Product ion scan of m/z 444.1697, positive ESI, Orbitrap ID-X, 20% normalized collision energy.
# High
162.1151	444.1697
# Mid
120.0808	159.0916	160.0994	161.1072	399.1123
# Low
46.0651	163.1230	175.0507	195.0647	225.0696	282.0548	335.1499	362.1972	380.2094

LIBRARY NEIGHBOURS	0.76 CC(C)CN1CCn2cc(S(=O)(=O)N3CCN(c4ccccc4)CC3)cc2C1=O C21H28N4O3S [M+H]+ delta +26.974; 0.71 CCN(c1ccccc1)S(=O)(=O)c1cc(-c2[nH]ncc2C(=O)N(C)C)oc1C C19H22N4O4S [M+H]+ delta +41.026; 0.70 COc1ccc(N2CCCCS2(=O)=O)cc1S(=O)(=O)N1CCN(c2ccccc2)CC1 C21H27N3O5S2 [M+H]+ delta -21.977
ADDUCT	[M+H]+
FORMULA	C21H25N5O4S
FRAGMENTS	399.1123 C19H19N4O4S+; 162.1151 C10H14N2+; 161.1072 C10H13N2+; 160.0994 C10H12N2+; 159.0916 C10H11N2+; 120.0808 C8H10N+
NEUTRAL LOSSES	C2H7N (dimethylamine or ethylamine) to 399.1123
GROUPS	amide, aniline nitrogen, sulfonamide, benzene ring, piperazine, furan, pyrazole
SMILES	c1ccccc1N1CCN(S(=O)(=O)c2cc(-c3[nH]ncc3C(=O)N(C)C)oc2C)CC1
NAME	N,N-DIMETHYL-5-{5-METHYL-4-[(4-PHENYLPIPERAZIN-1-YL)SULFONYL]FURAN-2-YL}-1H-PYRAZOLE-4-CARBOXAMIDE
